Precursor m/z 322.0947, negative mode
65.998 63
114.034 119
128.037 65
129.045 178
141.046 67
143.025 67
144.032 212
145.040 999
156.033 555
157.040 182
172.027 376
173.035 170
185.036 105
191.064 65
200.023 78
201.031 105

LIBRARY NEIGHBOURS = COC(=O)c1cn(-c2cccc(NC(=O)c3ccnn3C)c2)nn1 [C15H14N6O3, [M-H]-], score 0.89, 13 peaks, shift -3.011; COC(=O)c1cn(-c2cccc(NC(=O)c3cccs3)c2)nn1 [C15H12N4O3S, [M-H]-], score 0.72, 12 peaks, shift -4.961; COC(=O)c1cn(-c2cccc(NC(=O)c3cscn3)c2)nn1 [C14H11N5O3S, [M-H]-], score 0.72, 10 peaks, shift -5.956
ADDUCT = [M-H]-
NEUTRAL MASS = 323.1018
FORMULA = C16H13N5O3
FRAGMENTS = 173.035 C9H5N2O2-, 157.040 C9H5N2O-, 129.045 C8H5N2-
SMILES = COC(=O)c1cn(-c2cccc(NC(=O)c3ccccn3)c2)nn1
INSTRUMENT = Bruker timsTOF Pro 2
COLLISION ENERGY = 60 eV
CCS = 182.7
